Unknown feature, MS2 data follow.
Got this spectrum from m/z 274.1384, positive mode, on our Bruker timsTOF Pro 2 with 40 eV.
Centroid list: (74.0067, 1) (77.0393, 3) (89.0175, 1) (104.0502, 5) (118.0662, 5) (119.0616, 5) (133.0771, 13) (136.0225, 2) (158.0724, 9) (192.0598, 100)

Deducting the [M+H]+ adduct from the precursor gives 274.1384 - 1.0073 = 273.1311 Da.
The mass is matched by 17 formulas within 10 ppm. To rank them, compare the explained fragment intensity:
C12H20FN3OS 0.0 ppm, 100%
C15H19N3S +4.2 ppm, 100%
C12H17F2N3O2 +8.2 ppm, 98%
Result: C15H19N3S (+4.2 ppm, RDBE 8). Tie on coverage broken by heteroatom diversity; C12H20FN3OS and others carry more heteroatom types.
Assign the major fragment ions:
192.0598 C9H10N3S+, loss of C6H10
158.0724 C9H8N3+, loss of C6H12S
77.0393 C6H5+, loss of C9H15N3S; phenyl
Output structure Cn1c(SCC2(C)CCC2)nnc1-c1ccccc1, formula C15H19N3S.
